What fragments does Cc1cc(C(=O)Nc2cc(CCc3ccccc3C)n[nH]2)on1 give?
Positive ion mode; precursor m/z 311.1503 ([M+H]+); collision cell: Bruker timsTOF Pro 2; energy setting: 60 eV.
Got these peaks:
>30%: 82.030; 105.071. 5-30%: 77.040; 81.046; 91.055; 103.055; 122.035; 136.051.
Collision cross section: 177.7
